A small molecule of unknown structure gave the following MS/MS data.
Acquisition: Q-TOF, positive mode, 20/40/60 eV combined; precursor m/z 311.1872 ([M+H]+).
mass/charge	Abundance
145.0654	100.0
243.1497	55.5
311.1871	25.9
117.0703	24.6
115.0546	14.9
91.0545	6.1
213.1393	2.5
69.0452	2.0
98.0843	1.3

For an [M+H]+ ion, the uncharged species has mass 311.1872 - 1.0073 = 310.1799 Da.
24 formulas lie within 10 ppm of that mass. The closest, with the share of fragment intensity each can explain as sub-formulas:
C10H24ClFN8 +0.9 ppm, 77%
C18H22N4O +1.8 ppm, 100%
C15H23FN4O2 -1.9 ppm, 72%
C16H27N2O2P -3.5 ppm, 72%
Top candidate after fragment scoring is C18H22N4O at +1.8 ppm with RDBE 10.
How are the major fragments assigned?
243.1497 C15H19N2O+, loss of C3H4N2
145.0654 C10H9O+, loss of C8H14N4
117.0703 C9H9+, loss of C9H14N4O
115.0546 C9H7+, loss of C9H16N4O
91.0545 C7H7+, loss of C11H16N4O; benzyl/tropylium
Everything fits CN1CCN(C(=O)c2ccc3c(c2)CCC3)CC1c1ncc[nH]1, a C18H22N4O molecule.
